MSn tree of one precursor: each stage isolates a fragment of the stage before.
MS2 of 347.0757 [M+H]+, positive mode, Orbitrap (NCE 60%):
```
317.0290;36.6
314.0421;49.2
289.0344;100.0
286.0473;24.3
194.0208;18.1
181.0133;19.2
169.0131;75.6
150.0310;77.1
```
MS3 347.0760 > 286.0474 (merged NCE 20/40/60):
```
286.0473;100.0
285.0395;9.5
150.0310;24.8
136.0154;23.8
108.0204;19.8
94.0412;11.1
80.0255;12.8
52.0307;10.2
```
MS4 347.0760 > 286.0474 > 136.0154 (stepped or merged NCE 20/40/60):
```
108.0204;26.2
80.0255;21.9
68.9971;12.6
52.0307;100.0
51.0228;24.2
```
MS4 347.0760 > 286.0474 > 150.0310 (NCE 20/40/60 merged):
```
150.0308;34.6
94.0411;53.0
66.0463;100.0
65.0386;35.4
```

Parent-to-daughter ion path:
C17H15O8+ -(C2H5O2)-> C15H10O6+ -(C7H4O3)-> C8H6O3+
1. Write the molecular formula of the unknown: C17H14O8
2. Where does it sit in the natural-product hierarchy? Shikimates and Phenylpropanoids / Flavonoids / Flavones
3. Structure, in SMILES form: COc1c(O)ccc(O)c1-c1cc(=O)c2c(O)cc(O)c(OC)c2o1
4. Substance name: Ganhuangenin
5. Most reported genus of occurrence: Scutellaria
